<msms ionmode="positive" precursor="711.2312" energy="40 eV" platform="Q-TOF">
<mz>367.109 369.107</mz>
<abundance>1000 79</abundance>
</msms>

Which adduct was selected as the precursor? [2M+Na]+. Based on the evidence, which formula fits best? C18H20N2O3S.
